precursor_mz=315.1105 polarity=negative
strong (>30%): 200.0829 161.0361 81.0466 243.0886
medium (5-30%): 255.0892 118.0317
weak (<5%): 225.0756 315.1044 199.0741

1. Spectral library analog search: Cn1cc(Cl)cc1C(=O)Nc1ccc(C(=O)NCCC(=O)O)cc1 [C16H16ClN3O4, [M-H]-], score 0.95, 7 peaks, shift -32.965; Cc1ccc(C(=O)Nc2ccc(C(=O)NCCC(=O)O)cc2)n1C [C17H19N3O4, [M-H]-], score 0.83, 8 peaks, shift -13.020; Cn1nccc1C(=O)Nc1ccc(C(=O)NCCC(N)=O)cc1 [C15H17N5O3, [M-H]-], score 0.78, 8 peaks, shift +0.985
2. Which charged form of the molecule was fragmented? [M-H]-
3. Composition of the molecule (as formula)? C15H16N4O4
4. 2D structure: Cn1nccc1C(=O)Nc1ccc(C(=O)NCCC(=O)O)cc1
5. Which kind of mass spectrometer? Bruker timsTOF Pro 2
6. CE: 40 eV
7. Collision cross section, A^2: 188.2
